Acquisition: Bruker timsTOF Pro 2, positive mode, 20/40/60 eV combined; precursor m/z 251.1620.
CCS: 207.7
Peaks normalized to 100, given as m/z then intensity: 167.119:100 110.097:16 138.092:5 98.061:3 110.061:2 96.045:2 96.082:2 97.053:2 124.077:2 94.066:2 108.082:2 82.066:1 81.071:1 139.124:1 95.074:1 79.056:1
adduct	[M+H]+
neutral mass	250.1542
precursor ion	C11H19N6O+
fragments	167.119 C9H15N2O+; 138.092 C8H12NO+; 110.097 C7H12N+
formula	C11H18N6O
rdbe	6
groups	lactam, tertiary amine, piperidine
smiles	C1CCC2C(=O)N(C)CC2N1Cc1nnnn1C
name	(4aR,7aS)-6-methyl-1-[(1-methyl-1H-1,2,3,4-tetrazol-5-yl)methyl]-octahydro-1H-pyrrolo[3,4-b]pyridin-5-one
